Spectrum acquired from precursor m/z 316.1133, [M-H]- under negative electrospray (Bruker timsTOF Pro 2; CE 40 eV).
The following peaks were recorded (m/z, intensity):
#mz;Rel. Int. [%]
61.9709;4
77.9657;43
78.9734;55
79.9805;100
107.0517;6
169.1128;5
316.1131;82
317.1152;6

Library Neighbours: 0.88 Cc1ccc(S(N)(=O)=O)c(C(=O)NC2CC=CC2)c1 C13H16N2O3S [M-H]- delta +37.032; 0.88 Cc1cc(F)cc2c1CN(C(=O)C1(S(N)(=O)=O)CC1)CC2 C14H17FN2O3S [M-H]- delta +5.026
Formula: C16H19N3O2S
Fragments: 79.9805 H2NO2S-, 78.9734 HNO2S-, 77.9657 NO2S-, 61.9709 NOS-
Rdbe: 9
Smiles: C1(Cc2ccccc2)CCN(c2ncccc2S(N)(=O)=O)C1
